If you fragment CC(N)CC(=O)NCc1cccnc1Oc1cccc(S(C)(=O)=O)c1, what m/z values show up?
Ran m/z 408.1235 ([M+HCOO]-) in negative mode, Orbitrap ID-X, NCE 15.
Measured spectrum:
big peaks (> 30 %):
44.998 / 171.012
mid-size peaks (5–30 %):
255.080 / 362.117
